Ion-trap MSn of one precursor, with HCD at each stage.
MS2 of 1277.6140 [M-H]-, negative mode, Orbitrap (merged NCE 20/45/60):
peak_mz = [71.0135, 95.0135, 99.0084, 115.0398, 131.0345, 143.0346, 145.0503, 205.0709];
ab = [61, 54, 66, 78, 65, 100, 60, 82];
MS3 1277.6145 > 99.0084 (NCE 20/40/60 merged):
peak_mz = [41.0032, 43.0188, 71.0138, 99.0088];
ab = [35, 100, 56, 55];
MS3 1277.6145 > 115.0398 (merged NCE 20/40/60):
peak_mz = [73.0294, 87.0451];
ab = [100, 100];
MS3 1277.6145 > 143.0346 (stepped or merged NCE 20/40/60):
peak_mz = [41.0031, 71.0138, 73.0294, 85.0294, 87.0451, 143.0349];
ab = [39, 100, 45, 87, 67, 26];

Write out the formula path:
C61H97O28- -(C57H94O25)-> C4H3O3-
C61H97O28- -(C56H90O25)-> C5H7O3-
C61H97O28- -(C55H90O24)-> C6H7O4-
formula: C61H98O28
class: Terpene glycosides
smiles: CC(=O)OC1CC2(C)C3(C)CCC4C(C)(C)C(OC5OC(C(=O)O)C(O)C(OC6OC(CO)C(O)C(O)C6OC6OC(C)C(O)C(O)C6OC6OCC(O)(CO)C6O)C5OC5OC(CO)C(O)C(O)C5O)CCC4(C)C3CCC23OCC12CCC(C)(C)CC23
